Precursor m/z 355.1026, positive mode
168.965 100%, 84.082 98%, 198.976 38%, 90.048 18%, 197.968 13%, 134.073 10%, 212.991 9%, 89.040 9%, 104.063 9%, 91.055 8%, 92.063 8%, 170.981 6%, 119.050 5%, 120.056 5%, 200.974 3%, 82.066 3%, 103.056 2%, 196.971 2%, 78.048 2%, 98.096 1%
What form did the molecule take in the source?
[M+H]+
exact_mass_neutral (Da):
354.0943
Elemental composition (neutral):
C16H23BrN2O2
Exercise: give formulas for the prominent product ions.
212.991 C9H10BrO+, 198.976 C8H8BrO+, 197.968 C8H7BrO+, 168.965 C7H6Br+, 134.073 C9H10O+, 90.048 C7H6+, 89.040 C7H5+, 84.082 C5H10N+
Predicted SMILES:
C1C(NC)CCCN1C(=O)CCc1cc(Br)ccc1OC
Instrument:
Bruker timsTOF Pro 2
CE:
60 eV
Collision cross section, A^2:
165.9
